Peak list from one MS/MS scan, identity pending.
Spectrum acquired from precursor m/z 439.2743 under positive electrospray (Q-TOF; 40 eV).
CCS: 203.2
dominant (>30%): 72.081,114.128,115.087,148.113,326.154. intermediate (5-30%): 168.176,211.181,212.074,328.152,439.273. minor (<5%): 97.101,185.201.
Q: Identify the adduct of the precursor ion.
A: [M+H]+
Q: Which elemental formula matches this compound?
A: C22H38N4O3S
Q: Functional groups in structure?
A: tertiary amine, sulfonamide, urea, benzene ring, piperidine
Q: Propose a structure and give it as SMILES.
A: CC1CC(C)CN(C(C)(C)CNC(=O)NC(C)c2ccc(S(=O)(=O)N(C)C)cc2)C1
